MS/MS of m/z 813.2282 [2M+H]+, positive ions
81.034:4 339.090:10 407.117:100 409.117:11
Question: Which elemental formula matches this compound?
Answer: C21H18N4O3S
Question: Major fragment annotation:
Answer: 81.034 C5H5O+
Question: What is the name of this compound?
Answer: 1-[(furan-2-yl)methyl]-N-(4-{imidazo[2,1-b][1,3]thiazol-6-yl}phenyl)-5-oxopyrrolidine-3-carboxamide
Question: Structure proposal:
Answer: O=C(Nc1ccc(-c2cn3ccsc3n2)cc1)C1CC(=O)N(Cc2ccco2)C1
Question: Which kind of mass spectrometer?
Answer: Bruker timsTOF Pro 2
Question: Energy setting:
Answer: 40 eV
Question: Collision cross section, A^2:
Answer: 280.1
